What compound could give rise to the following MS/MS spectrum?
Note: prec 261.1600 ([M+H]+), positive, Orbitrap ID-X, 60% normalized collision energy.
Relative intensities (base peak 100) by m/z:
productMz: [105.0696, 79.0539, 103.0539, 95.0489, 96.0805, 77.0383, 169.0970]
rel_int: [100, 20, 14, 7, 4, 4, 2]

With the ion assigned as [M+H]+, the free molecule has mass 261.1600 - 1.0073 = 260.1527.
5 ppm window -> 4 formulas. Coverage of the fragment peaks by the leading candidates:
C15H20N2O2 +0.9 ppm, 100%
C8H20N8S -1.7 ppm, 85%
C12H21FN2O3 -3.4 ppm, 22%
C10H21ClN6 +4.2 ppm, 17%
With C15H20N2O2, the peak at m/z 95.0489 becomes C6H7O+; with C8H20N8S it stays unassigned.
Formula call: C15H20N2O2 | +0.9 ppm | RDBE 7
Peak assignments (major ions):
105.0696 C8H9+, loss of C7H12N2O2
103.0539 C8H7+, loss of C7H14N2O2
96.0805 C6H10N+, loss of C9H11NO2
95.0489 C6H7O+, loss of C9H14N2O
79.0539 C6H7+, loss of C9H14N2O2
77.0383 C6H5+, loss of C9H16N2O2; phenyl
Fragmentation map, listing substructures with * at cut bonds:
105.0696 *CCc1ccccc1
103.0539 *CCc1ccccc1
79.0539 *c1ccccc1
77.0383 *c1ccccc1
The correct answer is fenspiride, C15H20N2O2, SMILES O=C1NCC2(CCN(CCc3ccccc3)CC2)O1.
